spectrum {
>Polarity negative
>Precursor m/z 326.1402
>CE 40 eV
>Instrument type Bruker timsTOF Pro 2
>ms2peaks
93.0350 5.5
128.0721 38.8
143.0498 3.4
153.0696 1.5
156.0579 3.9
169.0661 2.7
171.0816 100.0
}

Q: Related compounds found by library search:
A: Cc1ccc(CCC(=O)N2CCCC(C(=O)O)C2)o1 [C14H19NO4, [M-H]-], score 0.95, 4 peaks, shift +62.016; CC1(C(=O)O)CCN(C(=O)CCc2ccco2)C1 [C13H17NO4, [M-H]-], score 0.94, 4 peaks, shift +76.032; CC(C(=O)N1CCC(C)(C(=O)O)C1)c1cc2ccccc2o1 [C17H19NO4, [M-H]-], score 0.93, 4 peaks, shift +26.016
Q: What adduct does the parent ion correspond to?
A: [M-H]-
Q: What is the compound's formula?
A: C19H21NO4
Q: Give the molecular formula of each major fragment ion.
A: 171.0816 C12H11O-, 156.0579 C11H8O-, 143.0498 C10H7O-, 128.0721 C6H10NO2-, 93.0350 C6H5O-
Q: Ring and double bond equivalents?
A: 10
Q: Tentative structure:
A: CC1(C(=O)O)CCN(C(=O)CCc2ccc(-c3ccccc3)o2)C1
